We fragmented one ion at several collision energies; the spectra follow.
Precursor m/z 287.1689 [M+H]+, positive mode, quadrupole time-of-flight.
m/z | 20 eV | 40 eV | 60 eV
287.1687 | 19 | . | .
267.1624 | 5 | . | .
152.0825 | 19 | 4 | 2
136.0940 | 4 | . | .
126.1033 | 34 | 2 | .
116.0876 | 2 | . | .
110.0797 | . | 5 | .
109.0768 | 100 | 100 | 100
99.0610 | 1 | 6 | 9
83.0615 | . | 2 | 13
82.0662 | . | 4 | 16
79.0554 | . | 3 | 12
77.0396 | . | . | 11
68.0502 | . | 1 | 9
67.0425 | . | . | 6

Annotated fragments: 152.0825 C7H10N3O+; 126.1033 C6H12N3+; 83.0615 C4H7N2+; 82.0662 C5H8N+. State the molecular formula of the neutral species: C13H20F2N4O. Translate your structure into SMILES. Cn1cc(CCNC(=O)NC2CCC(F)(F)CC2)cn1.
